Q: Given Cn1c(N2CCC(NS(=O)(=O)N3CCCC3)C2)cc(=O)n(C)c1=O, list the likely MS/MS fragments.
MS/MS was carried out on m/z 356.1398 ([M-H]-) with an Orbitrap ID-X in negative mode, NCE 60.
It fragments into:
```
m=63.962 h=100 (O2S-)
m=64.970 h=46 (HO2S-)
m=77.965 h=28 (NO2S-)
m=78.973 h=67 (HNO2S-)
m=79.981 h=17 (H2NO2S-)
m=149.038 h=85 (C4H9N2O2S-)
m=178.061 h=18 (C8H8N3O2-)
m=189.070 h=23 (C7H13N2O2S-)
```
